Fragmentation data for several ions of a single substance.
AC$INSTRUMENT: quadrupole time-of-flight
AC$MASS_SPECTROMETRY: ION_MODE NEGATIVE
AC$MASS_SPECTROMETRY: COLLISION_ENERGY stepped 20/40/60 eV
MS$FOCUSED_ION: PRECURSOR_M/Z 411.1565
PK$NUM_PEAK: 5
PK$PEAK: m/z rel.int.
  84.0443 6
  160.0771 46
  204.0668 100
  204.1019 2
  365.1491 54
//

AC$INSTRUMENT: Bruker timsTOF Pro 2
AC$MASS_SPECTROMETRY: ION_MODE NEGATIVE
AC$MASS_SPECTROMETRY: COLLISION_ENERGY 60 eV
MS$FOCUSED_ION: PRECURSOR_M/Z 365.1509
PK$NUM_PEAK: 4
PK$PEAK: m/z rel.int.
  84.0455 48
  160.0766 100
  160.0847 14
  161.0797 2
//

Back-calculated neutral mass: 366.1583 from 411.1565 as [M+HCOO]-, 366.1582 from 365.1509 as [M-H]-.
1. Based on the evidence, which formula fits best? C21H22N2O4
2. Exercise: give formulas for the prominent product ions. from the [M+HCOO]- precursor, 365.1491 C21H21N2O4-, 204.0668 C11H10NO3-, 160.0771 C10H10NO-, 84.0443 C4H6NO-
3. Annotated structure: O=C(COC(=O)c1cccc(N2CCCC2=O)c1)NC(C)c1ccccc1
4. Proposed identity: [(1-phenylethyl)carbamoyl]methyl 3-(2-oxopyrrolidin-1-yl)benzoate
